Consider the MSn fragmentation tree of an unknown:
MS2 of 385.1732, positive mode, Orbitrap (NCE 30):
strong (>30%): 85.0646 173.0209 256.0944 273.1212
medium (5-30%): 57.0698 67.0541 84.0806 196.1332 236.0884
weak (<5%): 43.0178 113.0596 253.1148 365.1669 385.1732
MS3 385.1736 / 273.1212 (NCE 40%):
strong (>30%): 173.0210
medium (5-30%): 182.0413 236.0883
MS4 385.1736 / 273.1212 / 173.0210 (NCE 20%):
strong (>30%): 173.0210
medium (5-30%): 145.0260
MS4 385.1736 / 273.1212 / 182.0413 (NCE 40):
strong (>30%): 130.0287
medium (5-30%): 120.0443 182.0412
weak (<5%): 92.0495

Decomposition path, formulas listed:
C19H24F3N2O3+, minus C6H8O2 gives C13H16F3N2O+, minus C5H12N2 gives C8H4F3O+
C19H24F3N2O3+, minus C6H8O2 gives C13H16F3N2O+, minus C4H10FN gives C9H6F2NO+
Question: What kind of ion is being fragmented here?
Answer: [M+H]+
Question: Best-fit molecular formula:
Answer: C19H23F3N2O3
Question: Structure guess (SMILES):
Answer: O=C(NC1CCN(C(=O)c2ccccc2C(F)(F)F)CC1)C1CCOCC1
